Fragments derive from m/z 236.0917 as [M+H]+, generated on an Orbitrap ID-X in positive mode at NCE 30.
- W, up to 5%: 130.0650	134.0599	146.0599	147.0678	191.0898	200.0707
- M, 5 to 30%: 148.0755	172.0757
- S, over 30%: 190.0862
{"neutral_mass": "235.0845", "formula": "C12H13NO4", "fragments": "190.0862 C11H12NO2+, 172.0757 C11H10NO+, 148.0755 C9H10NO+, 146.0599 C9H8NO+", "smiles": "CC(O)(CN1Cc2ccccc2C1=O)C(=O)O"}
